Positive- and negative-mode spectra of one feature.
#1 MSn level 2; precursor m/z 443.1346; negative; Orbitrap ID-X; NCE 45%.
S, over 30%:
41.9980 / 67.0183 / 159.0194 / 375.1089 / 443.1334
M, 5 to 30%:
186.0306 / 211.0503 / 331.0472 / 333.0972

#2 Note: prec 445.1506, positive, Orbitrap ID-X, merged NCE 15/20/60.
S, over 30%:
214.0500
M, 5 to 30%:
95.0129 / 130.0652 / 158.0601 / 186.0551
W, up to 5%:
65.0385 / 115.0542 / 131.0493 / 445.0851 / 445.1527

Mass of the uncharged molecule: 444.1419 from 443.1346 as [M-H]-; 444.1433 from 445.1506 as [M+H]+.
{"formula": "C24H20N4O5", "fragments": "from the [M-H]- precursor, 375.1089 C20H15N4O4-; 333.0972 C18H13N4O3-; 159.0194 C8H3N2O2-; 67.0183 C4H3O-; 41.9980 CNO-", "smiles": "CCCN1C(=O)COc2ccc(-c3noc(-c4cccc(NC(=O)c5ccco5)c4)n3)cc21", "name": "N-{3-[3-(3-OXO-4-PROPYL-3,4-DIHYDRO-2H-1,4-BENZOXAZIN-6-YL)-1,2,4-OXADIAZOL-5-YL]PHENYL}FURAN-2-CARBOXAMIDE"}
